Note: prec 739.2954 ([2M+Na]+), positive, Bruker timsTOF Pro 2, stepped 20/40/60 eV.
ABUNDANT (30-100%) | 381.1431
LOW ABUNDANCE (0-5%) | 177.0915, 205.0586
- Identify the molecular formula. C19H22N2O5
- Assigned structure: CC(NC(=O)c1ccoc1)C(=O)NC(C)c1ccc2c(c1)OCCCO2
